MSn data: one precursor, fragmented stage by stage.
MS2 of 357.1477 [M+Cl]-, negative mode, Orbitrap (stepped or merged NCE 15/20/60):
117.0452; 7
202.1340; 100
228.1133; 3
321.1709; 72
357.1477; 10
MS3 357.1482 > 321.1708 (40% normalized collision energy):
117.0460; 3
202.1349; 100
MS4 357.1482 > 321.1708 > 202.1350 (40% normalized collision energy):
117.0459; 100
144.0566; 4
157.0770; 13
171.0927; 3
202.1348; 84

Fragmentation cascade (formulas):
C19H22ClN4O- -(ClH)-> C19H21N4O- -(C7H5NO)-> C12H16N3-
formula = C19H22N4O
smiles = CCC(C)C(NC(=O)Nc1ccccc1)c1nc2ccccc2[nH]1
